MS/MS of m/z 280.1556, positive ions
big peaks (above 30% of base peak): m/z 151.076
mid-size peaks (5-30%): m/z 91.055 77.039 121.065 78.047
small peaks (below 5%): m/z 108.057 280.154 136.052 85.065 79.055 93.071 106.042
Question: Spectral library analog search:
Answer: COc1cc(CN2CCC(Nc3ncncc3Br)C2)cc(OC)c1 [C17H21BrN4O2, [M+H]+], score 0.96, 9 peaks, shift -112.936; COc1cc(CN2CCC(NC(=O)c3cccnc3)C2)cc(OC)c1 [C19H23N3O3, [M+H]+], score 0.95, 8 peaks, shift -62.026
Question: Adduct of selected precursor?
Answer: [M+H]+
Question: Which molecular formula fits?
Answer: C15H21NO4
Question: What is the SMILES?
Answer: COc1cc(CNC(=O)C2CCOCC2)cc(OC)c1
Question: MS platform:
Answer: Bruker timsTOF Pro 2
Question: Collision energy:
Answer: 20/40/60 eV combined
